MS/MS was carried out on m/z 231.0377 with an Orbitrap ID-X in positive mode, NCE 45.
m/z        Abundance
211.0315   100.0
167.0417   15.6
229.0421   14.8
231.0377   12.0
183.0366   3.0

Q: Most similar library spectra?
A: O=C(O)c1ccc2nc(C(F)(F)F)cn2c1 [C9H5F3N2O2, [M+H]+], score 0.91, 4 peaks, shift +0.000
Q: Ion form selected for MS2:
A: [M+H]+
Q: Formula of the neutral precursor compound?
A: C9H5F3N2O2
Q: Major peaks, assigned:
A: 211.0315 C9H5F2N2O2+, 183.0366 C8H5F2N2O+, 167.0417 C8H5F2N2+
Q: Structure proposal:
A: O=C(O)c1ccn2cc(C(F)(F)F)nc2c1
